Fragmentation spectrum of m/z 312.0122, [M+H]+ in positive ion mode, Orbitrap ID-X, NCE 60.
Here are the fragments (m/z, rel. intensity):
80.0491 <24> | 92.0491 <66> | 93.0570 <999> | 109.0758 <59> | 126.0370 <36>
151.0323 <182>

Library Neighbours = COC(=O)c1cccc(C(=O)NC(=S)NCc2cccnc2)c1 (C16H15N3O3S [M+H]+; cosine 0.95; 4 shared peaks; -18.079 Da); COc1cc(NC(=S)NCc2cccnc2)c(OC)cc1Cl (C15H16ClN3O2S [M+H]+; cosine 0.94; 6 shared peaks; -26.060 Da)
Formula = C13H11Cl2N3S
Smiles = SC(=NCc1cccnc1)Nc1ccc(Cl)c(Cl)c1
